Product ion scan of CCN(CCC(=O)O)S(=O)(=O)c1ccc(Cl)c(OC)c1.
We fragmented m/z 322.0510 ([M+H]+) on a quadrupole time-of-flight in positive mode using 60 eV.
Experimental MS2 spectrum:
big peaks [> 30 %] at m/z 125.987 111.001 [C6H4Cl+] 77.039 [C6H5+].
mid-size peaks [5–30 %] at m/z 141.011 [C7H6ClO+] 113.017 [C6H6Cl+] 75.023 [C6H3+].
small peaks [≤ 5 %] at m/z 139.007 84.984 75.026 74.014 [C6H2+] 73.007 [C6H+] 72.983 63.023.
